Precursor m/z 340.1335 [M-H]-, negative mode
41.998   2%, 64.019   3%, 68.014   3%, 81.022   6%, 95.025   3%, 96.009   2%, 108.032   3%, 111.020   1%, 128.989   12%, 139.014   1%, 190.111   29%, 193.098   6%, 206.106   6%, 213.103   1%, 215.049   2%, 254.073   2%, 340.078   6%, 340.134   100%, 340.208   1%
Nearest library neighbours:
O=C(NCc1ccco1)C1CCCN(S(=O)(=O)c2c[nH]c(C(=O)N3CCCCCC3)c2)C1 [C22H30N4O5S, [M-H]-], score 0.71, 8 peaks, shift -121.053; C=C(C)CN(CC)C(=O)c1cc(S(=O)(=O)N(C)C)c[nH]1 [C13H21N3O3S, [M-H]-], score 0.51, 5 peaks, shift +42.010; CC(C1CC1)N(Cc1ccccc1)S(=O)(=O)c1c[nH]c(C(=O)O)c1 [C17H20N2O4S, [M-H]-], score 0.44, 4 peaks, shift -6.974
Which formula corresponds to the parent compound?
C15H23N3O4S
Determine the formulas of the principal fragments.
190.111 C11H14N2O-; 128.989 C4H3NO2S-; 81.022 C4H3NO-
Molecular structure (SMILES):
O=C(NC1CCCCC1)c1cc(S(=O)(=O)N2CCOCC2)c[nH]1
Which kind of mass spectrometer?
Orbitrap ID-X
Collision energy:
stepped or merged NCE 20/60
